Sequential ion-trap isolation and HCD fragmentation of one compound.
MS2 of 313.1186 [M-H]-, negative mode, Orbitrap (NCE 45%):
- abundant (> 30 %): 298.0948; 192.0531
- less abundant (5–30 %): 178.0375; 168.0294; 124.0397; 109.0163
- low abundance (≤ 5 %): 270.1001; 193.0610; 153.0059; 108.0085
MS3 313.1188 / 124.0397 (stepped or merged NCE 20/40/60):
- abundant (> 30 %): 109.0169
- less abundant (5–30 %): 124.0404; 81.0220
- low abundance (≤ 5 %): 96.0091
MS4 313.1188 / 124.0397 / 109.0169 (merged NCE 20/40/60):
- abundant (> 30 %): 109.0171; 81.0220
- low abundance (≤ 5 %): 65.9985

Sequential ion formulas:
C17H17N2O4-, minus C11H11NO2 gives C6H6NO2-, minus CH3 gives C5H3NO2-
Deduce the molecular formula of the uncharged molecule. C17H18N2O4
What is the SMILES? COc1c[nH]c(C(=O)N2CCOC(c3ccccc3)C2)cc1=O
